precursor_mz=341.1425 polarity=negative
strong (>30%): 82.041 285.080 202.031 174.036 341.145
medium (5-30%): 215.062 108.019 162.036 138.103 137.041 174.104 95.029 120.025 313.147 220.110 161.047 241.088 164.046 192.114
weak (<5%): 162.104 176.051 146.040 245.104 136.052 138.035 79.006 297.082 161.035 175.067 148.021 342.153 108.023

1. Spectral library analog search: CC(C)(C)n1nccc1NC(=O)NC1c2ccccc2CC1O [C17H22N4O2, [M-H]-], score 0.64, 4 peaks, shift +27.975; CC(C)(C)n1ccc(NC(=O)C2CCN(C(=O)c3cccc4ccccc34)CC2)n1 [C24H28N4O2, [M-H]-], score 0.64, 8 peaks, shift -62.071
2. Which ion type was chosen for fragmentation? [M-H]-
3. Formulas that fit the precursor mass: C12H27ClN4O3S (+1.6 ppm), C18H19FN4O2 (+1.7 ppm), C15H23ClF4N2 (+3.5 ppm), C11H24F2N6S2 (+7.5 ppm), C15H23FN4O2S (-8.2 ppm); 55 CHNOPSFCl formulas within 10 ppm
4. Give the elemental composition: C18H19FN4O2
5. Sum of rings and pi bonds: 11
6. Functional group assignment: amide, benzene ring, pyrazole, aryl fluoride
7. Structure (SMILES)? C(=O)(Cc1coc(-c2ccc(F)cc2)n1)Nc1ccnn1C(C)CC
8. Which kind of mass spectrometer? Bruker timsTOF Pro 2
9. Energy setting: 40 eV
10. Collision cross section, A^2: 189.5
